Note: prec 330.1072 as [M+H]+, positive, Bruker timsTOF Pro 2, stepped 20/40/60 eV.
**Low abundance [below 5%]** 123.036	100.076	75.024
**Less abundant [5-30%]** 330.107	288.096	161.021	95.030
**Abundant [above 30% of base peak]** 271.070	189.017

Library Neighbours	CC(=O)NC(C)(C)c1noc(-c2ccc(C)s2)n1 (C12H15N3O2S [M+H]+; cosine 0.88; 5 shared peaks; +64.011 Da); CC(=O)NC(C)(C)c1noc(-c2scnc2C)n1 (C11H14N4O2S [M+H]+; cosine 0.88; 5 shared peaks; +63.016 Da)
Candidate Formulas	C14H14F3N3O3 (+3.6 ppm), C10H21FN3O4PS (+7.5 ppm), C17H11N7O (-7.9 ppm); 62 CHNOPSFCl formulas within 10 ppm
Formula	C14H14F3N3O3
Groups	amide, benzene ring, trifluoromethyl
Smiles	CC(=O)NC(C)(C)c1noc(-c2cccc(OC(F)(F)F)c2)n1
Name	N-(2-{5-[3-(trifluoromethoxy)phenyl]-1,2,4-oxadiazol-3-yl}propan-2-yl)acetamide
